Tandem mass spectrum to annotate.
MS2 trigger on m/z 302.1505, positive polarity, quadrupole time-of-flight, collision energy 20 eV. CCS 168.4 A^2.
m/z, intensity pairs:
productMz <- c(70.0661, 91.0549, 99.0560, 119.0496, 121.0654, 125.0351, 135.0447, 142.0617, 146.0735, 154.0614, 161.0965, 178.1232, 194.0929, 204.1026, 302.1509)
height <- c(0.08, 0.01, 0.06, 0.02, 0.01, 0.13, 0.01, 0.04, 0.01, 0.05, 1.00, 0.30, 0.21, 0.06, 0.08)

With [M+H]+ as the ion type, we get M = 302.1505 - 1.0073 = 301.1432.
Formula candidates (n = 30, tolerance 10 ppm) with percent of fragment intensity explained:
C13H20FN3O4 -1.9 ppm, 93%
C16H19N3O3 +1.9 ppm, 96%
C9H16FN9O2 +7.1 ppm, 95%
We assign C16H19N3O3, which fits the MS/MS peaks best (+1.9 ppm; RDBE = 9).
Annotated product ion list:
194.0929 C9H12N3O2+, loss of C7H8O
178.1232 C11H16NO+, loss of C5H4N2O2
161.0965 C11H13O+, loss of C5H7N3O2
125.0351 C5H5N2O2+, loss of C11H15NO
70.0661 C4H8N+, loss of C12H12N2O3; pyrrolinium (proline/pyrrolidine immonium)
Suggested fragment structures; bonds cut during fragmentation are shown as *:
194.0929 *C1CCCN1C(=O)Nc1cc(C)on1
178.1232 *N1CCCC1c1ccc(OC)cc1
161.0965 *CCCC(*)c1ccc(OC)cc1
125.0351 *C(=O)Nc1cc(C)on1
Result: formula C16H19N3O3, SMILES COc1ccc(C2CCCN2C(=O)Nc2cc(C)on2)cc1
